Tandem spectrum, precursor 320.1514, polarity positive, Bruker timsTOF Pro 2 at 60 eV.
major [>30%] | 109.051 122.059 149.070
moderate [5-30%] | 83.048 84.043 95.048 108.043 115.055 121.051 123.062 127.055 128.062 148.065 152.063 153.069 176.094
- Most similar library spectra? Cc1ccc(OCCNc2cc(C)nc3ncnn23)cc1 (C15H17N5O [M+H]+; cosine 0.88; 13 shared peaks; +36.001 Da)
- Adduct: [M+H]+
- Candidate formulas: C12H22ClF4N3 (+0.9 ppm), C18H17N5O (+2.5 ppm), C14H23ClFN3O2 (-6.8 ppm), C10H24F2N3O4P (-9.8 ppm); 34 CHNOPSFCl formulas within 10 ppm
- Based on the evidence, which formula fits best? C18H17N5O
- Substructures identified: benzene ring, pyrimidine
- Candidate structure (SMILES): Cc1cc(NCCOc2cccc3ccccc23)n2ncnc2n1
